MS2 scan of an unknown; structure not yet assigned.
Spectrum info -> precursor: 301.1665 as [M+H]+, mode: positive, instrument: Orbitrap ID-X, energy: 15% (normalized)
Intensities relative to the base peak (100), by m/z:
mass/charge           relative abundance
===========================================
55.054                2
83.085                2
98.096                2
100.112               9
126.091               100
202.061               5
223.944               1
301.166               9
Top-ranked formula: C16H20N4O2
Structural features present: urea, benzene ring
SMILES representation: Cc1nc(-c2ccccc2NC(=O)N2CCCCCC2)no1
